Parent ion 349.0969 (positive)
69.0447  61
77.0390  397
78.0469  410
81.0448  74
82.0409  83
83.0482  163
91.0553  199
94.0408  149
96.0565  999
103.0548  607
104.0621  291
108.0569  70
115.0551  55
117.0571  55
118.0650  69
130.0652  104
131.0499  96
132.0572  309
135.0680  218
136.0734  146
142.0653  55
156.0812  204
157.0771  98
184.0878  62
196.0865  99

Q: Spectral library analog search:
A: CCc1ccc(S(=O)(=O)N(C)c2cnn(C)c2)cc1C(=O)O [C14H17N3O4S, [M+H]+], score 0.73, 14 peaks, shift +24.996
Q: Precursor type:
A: [M+H]+
Q: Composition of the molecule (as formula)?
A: C15H16N4O4S
Q: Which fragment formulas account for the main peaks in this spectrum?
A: 103.0548 C8H7+; 96.0565 C4H6N3+; 78.0469 C6H6+
Q: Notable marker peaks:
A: 91.0553 = benzyl/tropylium, 77.0390 = phenyl
Q: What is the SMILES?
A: CCc1ccc(S(=O)(=O)Nc2ccn(CCC#N)n2)cc1C(=O)O
Q: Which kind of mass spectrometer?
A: Bruker timsTOF Pro 2
Q: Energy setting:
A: 60 eV
Q: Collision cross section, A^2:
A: 178.8
